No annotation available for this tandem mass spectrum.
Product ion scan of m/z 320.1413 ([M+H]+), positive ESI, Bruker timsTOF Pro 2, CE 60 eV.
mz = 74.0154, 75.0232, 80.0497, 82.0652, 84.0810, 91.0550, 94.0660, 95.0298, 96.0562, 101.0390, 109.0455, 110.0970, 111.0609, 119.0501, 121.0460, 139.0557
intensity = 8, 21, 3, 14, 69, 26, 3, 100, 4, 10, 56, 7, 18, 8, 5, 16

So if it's [M+H]+, the molecule itself is 320.1413 - 1.0073 = 319.1340 Da.
The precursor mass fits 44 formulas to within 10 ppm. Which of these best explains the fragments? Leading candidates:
C9H18FN9OS +0.4 ppm, 100%
C16H18FN3O3 +2.5 ppm, 100%
C9H15F2N9O2 +7.4 ppm, 100%
C11H16F3N7O -8.8 ppm, 100%
C16H18FN3O3 or C9H15F2N9O2? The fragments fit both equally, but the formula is C16H18FN3O3 (+2.5 ppm, RDBE 9).
Subformula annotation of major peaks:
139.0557 C8H8FO+, loss of C8H11N3O2
111.0609 C7H8F+, loss of C9H11N3O3
109.0455 C7H6F+, loss of C9H13N3O3; fluorobenzyl
95.0298 C6H4F+, loss of C10H15N3O3
84.0810 C5H10N+, loss of C11H9FN2O3; tetrahydropyridinium (piperidine type)
82.0652 C5H8N+, loss of C11H11FN2O3
75.0232 C6H3+, loss of C10H16FN3O3
The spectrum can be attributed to 2-(3-fluorophenoxy)-1-[2-(1,2,4-oxadiazol-3-yl)piperidin-1-yl]propan-1-one, C16H18FN3O3, CC(Oc1cccc(F)c1)C(=O)N1CCCCC1c1ncon1.
